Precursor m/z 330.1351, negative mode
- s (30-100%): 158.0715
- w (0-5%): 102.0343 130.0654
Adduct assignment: [M-H]-. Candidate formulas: C18H21NO5 (+1.2 ppm), C19H25NS2 (-1.4 ppm), C19H17N5O (-2.8 ppm), C13H22ClF4N3 (-4.4 ppm); 21 CHNOPSFCl formulas within 5 ppm. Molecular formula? C19H17N5O. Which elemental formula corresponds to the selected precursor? C19H16N5O-. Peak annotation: 158.0715 C9H8N3-. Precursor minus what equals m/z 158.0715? C10H8N2O. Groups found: amide, nitrile, benzene ring, pyridine, pyrazole. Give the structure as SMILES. Cc1cc(-c2ccncc2)nn1CCNC(=O)c1cccc(C#N)c1. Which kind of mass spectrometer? Orbitrap ID-X. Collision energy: NCE 60.
